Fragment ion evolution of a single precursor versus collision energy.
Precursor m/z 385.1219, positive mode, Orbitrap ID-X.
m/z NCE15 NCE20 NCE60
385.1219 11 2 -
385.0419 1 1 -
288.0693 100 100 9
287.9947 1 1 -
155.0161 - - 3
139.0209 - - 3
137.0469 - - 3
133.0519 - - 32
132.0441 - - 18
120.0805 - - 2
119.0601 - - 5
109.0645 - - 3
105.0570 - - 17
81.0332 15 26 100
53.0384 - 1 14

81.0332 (C5H5O+) becomes the base peak at high energy, while 288.0693 (C15H14NO3S+) holds that role at low energy.
Q: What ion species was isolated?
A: [M+H]+
Q: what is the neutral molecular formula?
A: C20H20N2O4S
Q: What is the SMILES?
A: Cc1ccc(S(=O)(=O)N(C)c2ccc(C(=O)NCc3ccco3)cc2)cc1
